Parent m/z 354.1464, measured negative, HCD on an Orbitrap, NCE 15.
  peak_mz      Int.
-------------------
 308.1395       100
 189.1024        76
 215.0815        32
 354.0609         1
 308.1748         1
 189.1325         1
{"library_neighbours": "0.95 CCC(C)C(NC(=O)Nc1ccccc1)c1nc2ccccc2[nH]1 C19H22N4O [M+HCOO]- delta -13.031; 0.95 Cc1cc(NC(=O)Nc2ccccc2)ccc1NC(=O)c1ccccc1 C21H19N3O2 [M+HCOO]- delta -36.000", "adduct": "[M+HCOO]-", "candidate_formulas": "C18H19N3O2 (+1.5 ppm), C10H23N5O4S (+3.6 ppm), C13H20ClN7 (+4.3 ppm); 15 CHNOPSFCl formulas within 5 ppm", "formula": "C18H19N3O2", "precursor_ion": "C19H20N3O4-", "fragments": "308.1395 C18H18N3O2-; 215.0815 C12H11N2O2-", "neutral_losses": "CH2O2 (formic acid from the adduct) to 308.1395", "rdbe": "11", "smiles": "Cc1c(NC(=O)Nc2ccccc2)cccc1NC(=O)C1CC1"}
